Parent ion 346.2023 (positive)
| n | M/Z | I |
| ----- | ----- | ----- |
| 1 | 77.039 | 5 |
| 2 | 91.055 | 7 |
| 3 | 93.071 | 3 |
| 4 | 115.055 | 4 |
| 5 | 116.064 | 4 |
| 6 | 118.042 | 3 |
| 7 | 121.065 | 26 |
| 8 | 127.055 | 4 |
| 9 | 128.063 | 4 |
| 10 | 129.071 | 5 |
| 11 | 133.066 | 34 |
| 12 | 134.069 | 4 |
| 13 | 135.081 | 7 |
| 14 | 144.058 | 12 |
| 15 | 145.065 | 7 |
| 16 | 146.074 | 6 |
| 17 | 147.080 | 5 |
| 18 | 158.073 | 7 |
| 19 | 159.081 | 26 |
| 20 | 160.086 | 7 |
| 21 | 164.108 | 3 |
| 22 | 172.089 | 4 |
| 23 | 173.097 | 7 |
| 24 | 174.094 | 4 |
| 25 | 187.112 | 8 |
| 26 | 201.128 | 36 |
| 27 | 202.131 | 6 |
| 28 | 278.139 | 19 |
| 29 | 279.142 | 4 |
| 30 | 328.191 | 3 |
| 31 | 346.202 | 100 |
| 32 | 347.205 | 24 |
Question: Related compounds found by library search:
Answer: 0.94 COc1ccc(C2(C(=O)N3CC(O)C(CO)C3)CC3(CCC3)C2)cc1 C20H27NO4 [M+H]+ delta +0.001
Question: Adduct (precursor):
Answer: [M+H]+
Question: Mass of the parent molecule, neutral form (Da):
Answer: 345.1940
Question: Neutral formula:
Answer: C20H27NO4
Question: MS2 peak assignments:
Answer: 201.128 C14H17O+, 159.081 C11H11O+, 133.066 C9H9O+
Question: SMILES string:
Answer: COc1ccc(C2(C(=O)N(C)C3COCC3O)CC3(CCC3)C2)cc1
Question: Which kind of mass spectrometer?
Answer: Bruker timsTOF Pro 2
Question: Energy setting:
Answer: 20/40/60 eV combined
Question: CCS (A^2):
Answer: 183.9
